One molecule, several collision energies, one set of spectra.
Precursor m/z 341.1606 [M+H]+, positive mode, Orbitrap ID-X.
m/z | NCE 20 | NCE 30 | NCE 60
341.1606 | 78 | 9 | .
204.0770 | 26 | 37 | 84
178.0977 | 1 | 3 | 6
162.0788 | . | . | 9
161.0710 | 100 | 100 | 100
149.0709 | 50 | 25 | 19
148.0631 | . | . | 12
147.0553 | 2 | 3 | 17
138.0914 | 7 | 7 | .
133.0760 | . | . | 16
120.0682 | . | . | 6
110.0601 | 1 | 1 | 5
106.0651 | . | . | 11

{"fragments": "204.0770 C10H10N3O2+; 161.0710 C9H9N2O+; 149.0709 C8H9N2O+; 148.0631 C8H8N2O+; 147.0553 C8H7N2O+; 133.0760 C8H9N2+; 106.0651 C7H8N+", "formula": "C18H20N4O3", "smiles": "N(Cc1ccc(-c2ccnn2C)o1)C(=O)Nc1ccccc1OCC"}
